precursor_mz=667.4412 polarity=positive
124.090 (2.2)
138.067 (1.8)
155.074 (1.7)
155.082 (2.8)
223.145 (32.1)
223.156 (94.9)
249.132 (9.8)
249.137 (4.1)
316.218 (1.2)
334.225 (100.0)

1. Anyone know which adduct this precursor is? [2M+H]+
2. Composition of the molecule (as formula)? C17H27N5O2
3. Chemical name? N1-cyclopentyl-N3-(3-ethyl-1H-pyrazol-5-yl)piperidine-1,3-dicarboxamide
4. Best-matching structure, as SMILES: CCc1cc(NC(=O)C2CCCN(C(=O)NC3CCCC3)C2)[nH]n1
5. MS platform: Bruker timsTOF Pro 2
6. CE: 40 eV
7. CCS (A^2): 269.7
